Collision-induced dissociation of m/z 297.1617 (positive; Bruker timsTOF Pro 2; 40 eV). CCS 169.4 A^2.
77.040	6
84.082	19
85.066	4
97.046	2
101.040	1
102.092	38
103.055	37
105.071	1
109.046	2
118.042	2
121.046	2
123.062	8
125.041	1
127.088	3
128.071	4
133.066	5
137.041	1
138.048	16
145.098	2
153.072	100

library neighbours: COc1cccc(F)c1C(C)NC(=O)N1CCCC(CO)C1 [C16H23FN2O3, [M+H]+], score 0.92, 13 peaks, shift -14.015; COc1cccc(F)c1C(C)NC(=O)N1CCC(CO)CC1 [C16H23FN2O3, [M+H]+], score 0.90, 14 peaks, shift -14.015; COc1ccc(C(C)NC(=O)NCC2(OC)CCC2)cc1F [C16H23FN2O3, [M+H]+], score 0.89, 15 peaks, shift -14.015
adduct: [M+H]+
neutral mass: 296.1536
formula: C15H21FN2O3
smiles: COc1cccc(F)c1C(C)NC(=O)N1CCCC1CO
